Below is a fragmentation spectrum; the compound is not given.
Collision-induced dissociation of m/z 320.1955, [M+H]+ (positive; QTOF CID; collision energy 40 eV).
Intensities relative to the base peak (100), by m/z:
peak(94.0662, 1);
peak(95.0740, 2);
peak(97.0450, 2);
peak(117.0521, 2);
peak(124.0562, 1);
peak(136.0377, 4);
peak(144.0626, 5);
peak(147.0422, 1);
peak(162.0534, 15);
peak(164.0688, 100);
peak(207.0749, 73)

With [M+H]+ as the ion type, we get M = 320.1955 - 1.0073 = 319.1882.
Formula: C15H24F3N3O, +3.4 ppm, RDBE 4 (one of 16 candidates at 10 ppm).
Peak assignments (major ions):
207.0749 C8H10F3N2O+, loss of C7H15N
164.0688 C7H9F3N+, loss of C8H16N2O
162.0534 C7H7F3N+, loss of C8H18N2O
136.0377 C5H5F3N+, loss of C10H20N2O
Final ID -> CC1(C)CN(C(=O)NCC23CNCC2(C(F)(F)F)C3)C1(C)C | C15H24F3N3O
